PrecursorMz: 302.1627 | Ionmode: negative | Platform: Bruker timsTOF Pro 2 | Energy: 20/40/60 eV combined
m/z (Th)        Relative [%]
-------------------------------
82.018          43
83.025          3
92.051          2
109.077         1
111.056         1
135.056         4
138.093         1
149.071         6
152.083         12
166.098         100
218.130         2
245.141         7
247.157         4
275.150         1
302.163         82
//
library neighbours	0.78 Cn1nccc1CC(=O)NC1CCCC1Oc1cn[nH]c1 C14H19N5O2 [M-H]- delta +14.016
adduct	[M-H]-
neutral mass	303.1695
formula	C15H21N5O2
smiles	Cc1c(CC(=O)NC2CCCC2Oc2cn[nH]c2)cnn1C
name	2-(1,5-dimethyl-1H-pyrazol-4-yl)-N-[(1S,2R)-2-(1H-pyrazol-4-yloxy)cyclopentyl]acetamide
